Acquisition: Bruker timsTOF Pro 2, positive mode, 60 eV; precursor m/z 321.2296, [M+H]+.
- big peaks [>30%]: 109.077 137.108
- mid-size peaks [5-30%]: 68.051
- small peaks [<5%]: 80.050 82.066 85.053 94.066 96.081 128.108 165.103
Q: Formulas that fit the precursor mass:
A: C15H33N2O3P (-1.7 ppm), C17H28N4O2 (+3.4 ppm), C14H32N4O2S (-7.1 ppm), C16H32O6 (+7.6 ppm); 12 CHNOPSFCl formulas within 10 ppm
Q: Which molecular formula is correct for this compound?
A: C17H28N4O2
Q: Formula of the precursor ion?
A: C17H29N4O2+
Q: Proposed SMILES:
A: C(C)n1nc(C)c(CC(=O)NCC2CN(C3CC3)CCO2)c1C
